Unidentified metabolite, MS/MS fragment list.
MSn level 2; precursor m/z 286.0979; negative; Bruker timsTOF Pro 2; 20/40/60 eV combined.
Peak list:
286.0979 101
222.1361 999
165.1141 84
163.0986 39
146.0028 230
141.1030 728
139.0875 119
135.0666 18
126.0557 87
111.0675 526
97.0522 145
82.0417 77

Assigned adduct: [M-H]-. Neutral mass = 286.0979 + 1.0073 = 287.1052 Da.
Neutral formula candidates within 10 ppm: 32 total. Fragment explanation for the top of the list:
C10H17N5O3S -0.1 ppm, 100%
C7H18FN5O4S -4.1 ppm, 100%
C9H21NO7S +4.5 ppm, 69%
C8H22N3O4PS -5.9 ppm, 100%
C9H22ClN3O3S -6.5 ppm, 79%
Candidate C10H17N5O3S preferred (-0.1 ppm, RDBE 5); candidates such as C7H18FN5O4S achieve the same coverage only with more heteroatom kinds.
Interpretation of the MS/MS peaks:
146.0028 C3H4N3O2S-, loss of C7H12N2O
141.1030 C7H13N2O-, loss of C3H3N3O2S
139.0875 C7H11N2O-, loss of C3H5N3O2S
82.0417 C3H4N3-, loss of C7H12N2O3S
It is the C10H17N5O3S compound drawn as CNC(=O)C1CCCCN1S(=O)(=O)c1cnnn1C.
